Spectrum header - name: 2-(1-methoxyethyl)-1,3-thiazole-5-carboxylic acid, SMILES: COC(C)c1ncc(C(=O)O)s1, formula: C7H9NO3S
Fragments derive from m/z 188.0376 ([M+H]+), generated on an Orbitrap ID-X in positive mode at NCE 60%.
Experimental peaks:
W, <5%: m/z 54.034 / 57.987 / 86.006 [C3H4NS+] / 156.011 [C6H6NO2S+]
M, 5-30%: m/z 70.995 / 112.021 [C5H6NS+]
S, >30%: m/z 58.995
